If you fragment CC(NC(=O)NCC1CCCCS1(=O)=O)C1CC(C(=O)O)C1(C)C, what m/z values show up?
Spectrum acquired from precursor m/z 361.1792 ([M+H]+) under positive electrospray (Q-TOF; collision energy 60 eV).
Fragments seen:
high (30-100%): 79.0544 [C6H7+] / 81.0701 [C6H9+] / 164.0749 [C6H14NO2S+] | mid (5-30%): 67.0545 [C5H7+] / 70.0656 [C4H8N+] / 77.0389 [C6H5+] / 96.0811 [C6H10N+] / 109.1018 [C8H13+] / 147.0482 [C6H11O2S+] | low (0-5%): 98.0966 [C6H12N+] / 111.0265 [C6H7S+] / 166.0718
CCS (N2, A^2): 182.3
